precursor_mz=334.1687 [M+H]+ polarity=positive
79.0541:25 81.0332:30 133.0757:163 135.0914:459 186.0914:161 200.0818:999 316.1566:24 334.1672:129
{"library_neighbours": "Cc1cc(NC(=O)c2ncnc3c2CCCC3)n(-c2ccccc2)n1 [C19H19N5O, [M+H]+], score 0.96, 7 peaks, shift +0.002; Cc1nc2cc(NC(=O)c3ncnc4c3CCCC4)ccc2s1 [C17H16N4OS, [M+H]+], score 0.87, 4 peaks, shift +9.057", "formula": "C16H23N5OS", "fragments": "81.0332 C5H5O+", "groups": "amide, thioether, benzene ring", "smiles": "Cc1ccc(CNn2cnnc2SCC(=O)NC(C)(C)C)cc1", "instrument": "Orbitrap ID-X", "collision_energy": "45% (normalized)"}
